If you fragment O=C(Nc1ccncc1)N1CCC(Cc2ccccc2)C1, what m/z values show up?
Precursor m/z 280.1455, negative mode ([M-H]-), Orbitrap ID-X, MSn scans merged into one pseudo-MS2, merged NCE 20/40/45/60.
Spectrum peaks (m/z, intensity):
<masses>40.0191 41.9983 50.0035 65.0144 66.0348 91.0302 93.0458 119.0251 280.1456</masses>
<heights>0.02 0.20 0.07 0.10 0.02 0.06 0.49 0.84 1.00</heights>
<ion>"C2H2N-" "CNO-" "C3N-" "C3HN2-" "C4H4N-" "C5H3N2-" "C5H5N2-" "C6H3N2O-" "C17H18N3O-"</ion>
